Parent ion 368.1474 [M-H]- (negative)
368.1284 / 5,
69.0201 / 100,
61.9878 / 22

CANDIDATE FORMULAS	C9H20F5N7O3 (-0.3 ppm), C17H19N7O3 (-0.7 ppm), C17H24F5NS (-0.8 ppm), C16H23N3O7 (+2.9 ppm); 36 CHNOPSFCl formulas within 5 ppm
FORMULA	C17H19N7O3
SMILES	CC12CCC(=O)N1c1ccccc1C(=O)N2CC(=O)NCCn1ncnn1
INSTRUMENT	Orbitrap ID-X
COLLISION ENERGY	NCE 20
